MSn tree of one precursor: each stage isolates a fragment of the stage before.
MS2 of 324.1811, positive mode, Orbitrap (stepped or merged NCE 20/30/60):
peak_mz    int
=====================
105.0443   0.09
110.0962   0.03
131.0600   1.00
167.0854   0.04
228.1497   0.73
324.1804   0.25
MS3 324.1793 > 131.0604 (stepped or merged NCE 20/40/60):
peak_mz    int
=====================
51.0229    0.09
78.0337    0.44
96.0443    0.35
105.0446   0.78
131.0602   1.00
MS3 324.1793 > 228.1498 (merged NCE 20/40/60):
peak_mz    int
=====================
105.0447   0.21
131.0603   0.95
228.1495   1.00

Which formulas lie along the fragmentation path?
C18H22N5O+ -(C10H15N3O)-> C8H7N2+
C18H22N5O+ -(C4H4N2O)-> C14H18N3+
Question: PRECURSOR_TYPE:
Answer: [M+H]+
Question: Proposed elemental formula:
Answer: C18H21N5O
Question: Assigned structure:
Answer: c1ccn2cc(CN3CCC(COc4cnccn4)CC3)nc2c1
